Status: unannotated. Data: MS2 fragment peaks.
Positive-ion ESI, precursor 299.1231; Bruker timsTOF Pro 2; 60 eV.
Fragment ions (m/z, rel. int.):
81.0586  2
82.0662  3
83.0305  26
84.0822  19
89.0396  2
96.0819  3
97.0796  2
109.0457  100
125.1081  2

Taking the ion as [M+H]+, the neutral mass is 299.1231 - 1.0073 = 298.1158 Da.
36 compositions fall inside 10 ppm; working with C14H19FN2O2S (+2.3 ppm; RDBE 6).
My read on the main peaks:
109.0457 C7H6F+, loss of C7H14N2O2S; fluorobenzyl
96.0819 C6H10N+, loss of C8H10FNO2S
84.0822 C5H10N+, loss of C9H10FNO2S
Confirmed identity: 2-[(3-fluorophenyl)methanesulfonyl]-octahydropyrrolo[1,2-a]pyrazine, C14H19FN2O2S, O=S(=O)(Cc1cccc(F)c1)N1CCN2CCCC2C1
